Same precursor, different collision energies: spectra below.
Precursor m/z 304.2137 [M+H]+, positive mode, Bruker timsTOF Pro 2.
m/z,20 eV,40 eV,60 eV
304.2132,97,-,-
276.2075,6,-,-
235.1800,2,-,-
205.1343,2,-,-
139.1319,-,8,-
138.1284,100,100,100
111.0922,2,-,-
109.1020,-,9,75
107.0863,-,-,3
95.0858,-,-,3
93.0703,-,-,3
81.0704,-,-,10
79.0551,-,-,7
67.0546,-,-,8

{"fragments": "138.1284 C9H16N+, 109.1020 C8H13+", "formula": "C16H25N5O", "smiles": "O=C(C1NCCC2CCCCC21)N1CCCn2nncc2C1", "name": "1-{4H,5H,6H,7H,8H-[1,2,3]triazolo[1,5-a][1,4]diazepine-5-carbonyl}-decahydroisoquinoline"}
